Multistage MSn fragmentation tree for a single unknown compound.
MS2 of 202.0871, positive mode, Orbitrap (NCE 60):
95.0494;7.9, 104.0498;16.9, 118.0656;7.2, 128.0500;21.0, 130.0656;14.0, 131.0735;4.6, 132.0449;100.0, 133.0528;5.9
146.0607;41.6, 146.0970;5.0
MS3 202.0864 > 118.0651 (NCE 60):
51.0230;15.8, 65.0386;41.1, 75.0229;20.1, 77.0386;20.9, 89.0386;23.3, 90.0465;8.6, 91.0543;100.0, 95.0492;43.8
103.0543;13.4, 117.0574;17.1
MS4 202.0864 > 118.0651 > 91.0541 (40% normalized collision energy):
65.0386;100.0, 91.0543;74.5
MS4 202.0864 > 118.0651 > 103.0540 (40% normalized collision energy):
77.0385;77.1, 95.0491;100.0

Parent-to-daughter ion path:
C12H12NO2+ -(C4H4O2)-> C8H8N+ -(CHN)-> C7H7+
C12H12NO2+ -(C4H4O2)-> C8H8N+ -(HN)-> C8H7+
adduct	[M+H-H2O]+
formula	C12H13NO3
smiles	C1(CCC(=O)O)Cc2ccccc2NC1=O
